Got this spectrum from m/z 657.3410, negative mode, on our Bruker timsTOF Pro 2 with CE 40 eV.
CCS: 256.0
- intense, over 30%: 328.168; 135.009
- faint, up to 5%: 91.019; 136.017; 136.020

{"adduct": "[2M-H]-", "neutral_mass": "329.1739", "formula": "C18H23N3O3", "precursor_ion": "C36H45N6O6-", "fragments": "328.168 C18H22N3O3-; 135.009 C7H3O3-", "groups": "amide, phenol, benzene ring, piperidine, pyrazole", "smiles": "Cc1cc(C)n(CC2CCN(C(=O)c3c(O)cccc3O)CC2)n1"}
